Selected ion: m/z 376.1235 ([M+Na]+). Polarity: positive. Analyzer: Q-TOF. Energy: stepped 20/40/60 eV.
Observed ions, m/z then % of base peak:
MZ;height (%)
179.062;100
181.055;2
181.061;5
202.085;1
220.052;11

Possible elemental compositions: C15H23N5OS2 (-0.3 ppm), C14H25ClFN3O2S (+0.8 ppm), C9H19F4N5O5 (+5.8 ppm), C17H21F2N3OS (-8.7 ppm); 66 CHNOPSFCl formulas within 10 ppm. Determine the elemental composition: C15H23N5OS2. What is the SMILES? CCC(CC)c1nnc(NC(=O)N(CC)CCc2nccs2)s1.
